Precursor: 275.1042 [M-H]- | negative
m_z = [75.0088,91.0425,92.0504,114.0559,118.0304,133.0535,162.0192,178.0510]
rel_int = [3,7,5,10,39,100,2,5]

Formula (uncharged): C14H16N2O4. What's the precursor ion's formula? C14H15N2O4-. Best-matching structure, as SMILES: C1CC1NC(=O)COC(=O)c1ccc(NC(C)=O)cc1. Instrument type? Bruker timsTOF Pro 2. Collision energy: 40 eV. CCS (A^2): 170.6.
